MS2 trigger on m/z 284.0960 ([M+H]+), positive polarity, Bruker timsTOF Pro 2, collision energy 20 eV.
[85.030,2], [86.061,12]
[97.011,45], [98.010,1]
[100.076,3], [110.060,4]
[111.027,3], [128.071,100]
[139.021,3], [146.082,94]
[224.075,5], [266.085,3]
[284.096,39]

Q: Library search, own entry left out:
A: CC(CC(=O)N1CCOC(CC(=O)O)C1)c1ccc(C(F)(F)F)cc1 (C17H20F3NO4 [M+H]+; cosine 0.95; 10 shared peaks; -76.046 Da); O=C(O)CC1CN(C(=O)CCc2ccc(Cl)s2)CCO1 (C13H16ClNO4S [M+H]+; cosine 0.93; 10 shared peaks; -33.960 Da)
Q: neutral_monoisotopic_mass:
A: 283.0878
Q: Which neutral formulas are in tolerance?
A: C14H13N5S (-1.6 ppm), C8H12F3N5O3 (-1.8 ppm), C15H19Cl2N (-2.6 ppm), C13H17NO4S (+3.2 ppm), C14H18FNS2 (+8.0 ppm); 25 CHNOPSFCl formulas within 10 ppm
Q: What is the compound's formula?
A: C13H17NO4S
Q: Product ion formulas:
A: 146.082 C6H12NO3+; 128.071 C6H10NO2+; 97.011 C5H5S+
Q: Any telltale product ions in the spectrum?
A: 100.076 = methylene-morpholinium
Q: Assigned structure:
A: O=C(O)CC1CN(C(=O)CCc2cccs2)CCO1
Q: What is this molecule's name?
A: 2-{4-[3-(thiophen-2-yl)propanoyl]morpholin-2-yl}acetic acid
